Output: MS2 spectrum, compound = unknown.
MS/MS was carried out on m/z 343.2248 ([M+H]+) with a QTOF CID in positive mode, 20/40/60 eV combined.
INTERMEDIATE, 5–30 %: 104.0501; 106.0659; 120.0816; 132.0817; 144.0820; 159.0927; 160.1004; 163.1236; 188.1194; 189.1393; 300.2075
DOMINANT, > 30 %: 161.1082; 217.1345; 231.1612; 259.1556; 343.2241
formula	C18H26N6O
smiles	CC(C(=O)N1CCN(c2ccccc2)CC1)n1nnnc1C(C)(C)C
